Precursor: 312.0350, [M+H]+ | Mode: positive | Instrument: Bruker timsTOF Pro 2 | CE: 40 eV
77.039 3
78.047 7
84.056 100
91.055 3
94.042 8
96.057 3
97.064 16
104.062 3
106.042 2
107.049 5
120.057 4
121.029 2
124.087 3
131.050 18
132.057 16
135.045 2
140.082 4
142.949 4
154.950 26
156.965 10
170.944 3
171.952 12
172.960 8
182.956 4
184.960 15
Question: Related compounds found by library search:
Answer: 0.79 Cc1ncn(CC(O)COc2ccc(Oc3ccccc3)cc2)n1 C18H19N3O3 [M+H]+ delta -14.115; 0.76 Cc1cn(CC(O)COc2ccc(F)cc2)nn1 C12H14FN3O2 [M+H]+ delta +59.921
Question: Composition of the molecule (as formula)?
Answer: C12H14BrN3O2
Question: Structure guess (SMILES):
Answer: Cc1cn(CC(O)COc2ccc(Br)cc2)nn1
